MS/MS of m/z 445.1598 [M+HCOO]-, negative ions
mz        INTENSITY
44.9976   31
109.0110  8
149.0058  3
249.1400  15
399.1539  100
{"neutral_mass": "400.1621", "formula": "C22H25FN2O2S", "fragments": "399.1539 C22H24FN2O2S-", "name": "N-[(3-FLUOROPHENYL)METHYL]-3-METHYL-1-[2-(PHENYLSULFANYL)ACETYL]PIPERIDINE-3-CARBOXAMIDE", "smiles": "CC1(C(=O)NCc2cccc(F)c2)CCCN(C(=O)CSc2ccccc2)C1", "instrument": "Orbitrap ID-X", "collision_energy": "15% (normalized)"}
